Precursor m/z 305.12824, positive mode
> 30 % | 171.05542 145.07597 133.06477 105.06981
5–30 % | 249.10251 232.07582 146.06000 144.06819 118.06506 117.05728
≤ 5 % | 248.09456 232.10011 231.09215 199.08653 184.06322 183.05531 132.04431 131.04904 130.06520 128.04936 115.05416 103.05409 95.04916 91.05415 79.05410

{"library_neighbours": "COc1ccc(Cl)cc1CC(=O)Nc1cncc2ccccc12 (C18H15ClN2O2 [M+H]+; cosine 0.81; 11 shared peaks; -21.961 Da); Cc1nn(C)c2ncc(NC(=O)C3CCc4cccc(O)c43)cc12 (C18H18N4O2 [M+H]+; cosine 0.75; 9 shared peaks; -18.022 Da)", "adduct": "[M+H]+", "formula": "C19H16N2O2", "fragments": "171.05542 C10H7N2O+, 145.07597 C9H9N2+, 144.06819 C9H8N2+, 133.06477 C9H9O+, 105.06981 C8H9+", "rdbe": "13", "groups": "amide, benzene ring, pyridine", "smiles": "O=C(Nc1cnc2ccccc2c1)C1CCOc2ccccc21", "name": "N-(quinolin-3-yl)-3,4-dihydro-2H-1-benzopyran-4-carboxamide", "instrument": "Orbitrap ID-X", "collision_energy": "60% (normalized)"}
